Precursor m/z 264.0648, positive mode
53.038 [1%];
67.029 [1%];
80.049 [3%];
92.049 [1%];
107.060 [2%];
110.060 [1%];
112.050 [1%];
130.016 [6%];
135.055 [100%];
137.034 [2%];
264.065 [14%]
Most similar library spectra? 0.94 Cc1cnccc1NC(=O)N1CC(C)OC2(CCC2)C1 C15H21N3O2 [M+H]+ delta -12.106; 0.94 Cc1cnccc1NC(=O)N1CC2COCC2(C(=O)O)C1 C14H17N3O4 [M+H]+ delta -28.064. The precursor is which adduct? [M+H]+. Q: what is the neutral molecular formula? C11H10ClN5O. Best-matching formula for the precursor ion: C11H11ClN5O+. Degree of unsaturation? 9. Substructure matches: urea, pyridine, aryl chloride. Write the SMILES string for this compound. Cc1ccc(NC(=O)Nc2cncc(Cl)n2)cn1. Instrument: Orbitrap ID-X. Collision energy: stepped or merged NCE 15/20/60.
